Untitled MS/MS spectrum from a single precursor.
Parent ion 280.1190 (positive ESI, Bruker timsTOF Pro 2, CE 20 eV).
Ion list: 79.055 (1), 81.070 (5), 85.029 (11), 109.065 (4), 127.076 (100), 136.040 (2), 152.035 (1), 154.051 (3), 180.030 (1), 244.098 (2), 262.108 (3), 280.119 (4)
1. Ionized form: [M+H]+
2. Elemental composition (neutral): C14H17NO5
3. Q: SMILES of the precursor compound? O=C(CCC1CCCO1)Nc1ccc(O)c(C(=O)O)c1
